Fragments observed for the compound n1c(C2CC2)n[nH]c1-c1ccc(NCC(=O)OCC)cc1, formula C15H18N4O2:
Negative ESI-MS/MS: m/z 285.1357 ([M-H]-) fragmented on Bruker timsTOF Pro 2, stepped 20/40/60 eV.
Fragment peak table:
x 117.046 | int 44; x 129.046 | int 11; x 184.088 | int 3; x 198.092 | int 92; x 211.099 | int 8; x 285.136 | int 100
Ion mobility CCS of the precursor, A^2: 180.0
